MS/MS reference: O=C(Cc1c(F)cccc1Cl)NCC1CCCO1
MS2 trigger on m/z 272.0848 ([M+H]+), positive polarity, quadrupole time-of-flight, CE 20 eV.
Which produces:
strong (>30%): 85.0650 [C5H9O+] 102.0916 [C5H12NO+] 188.0278 [C8H8ClFNO+] 272.0856 [C13H16ClFNO2+]
medium (5-30%): 84.0810 [C5H10N+] 143.0063 [C7H5ClF+] 254.0742 [C13H14ClFNO+]
weak (<5%): 67.0546 [C5H7+]
CCS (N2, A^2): 156.6
